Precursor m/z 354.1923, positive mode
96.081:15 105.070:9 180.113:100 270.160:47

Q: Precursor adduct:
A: [M+H]+
Q: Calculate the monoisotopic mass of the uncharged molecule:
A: 353.1852
Q: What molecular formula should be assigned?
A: C19H23N5O2
Q: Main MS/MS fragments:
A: 270.160 C16H20N3O+, 180.113 C9H14N3O+, 96.081 C6H10N+
Q: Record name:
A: 3-methyl-5-(1-{[3-(4-methylbenzyl)-1,2,4-oxadiazol-5-yl]methyl}-2-piperidyl)-1,2,4-oxadiazole
Q: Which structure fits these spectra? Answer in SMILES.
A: Cc1ccc(Cc2noc(CN3CCCCC3c3nc(C)no3)n2)cc1
Q: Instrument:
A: Orbitrap ID-X
Q: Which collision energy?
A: 20% (normalized)
